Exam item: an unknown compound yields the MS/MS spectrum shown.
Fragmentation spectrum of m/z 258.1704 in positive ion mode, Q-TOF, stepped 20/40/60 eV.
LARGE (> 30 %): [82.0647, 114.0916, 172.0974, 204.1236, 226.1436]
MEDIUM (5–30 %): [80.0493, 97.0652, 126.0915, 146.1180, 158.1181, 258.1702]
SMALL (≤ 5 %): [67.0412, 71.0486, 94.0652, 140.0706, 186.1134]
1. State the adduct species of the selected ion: [M+H]+
2. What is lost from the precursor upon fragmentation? CH4O (methanol) to 226.1436
3. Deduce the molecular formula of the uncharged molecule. C13H23NO4
4. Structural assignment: C(=O)(COCC1CC1)N1CC(OC)CC1COC
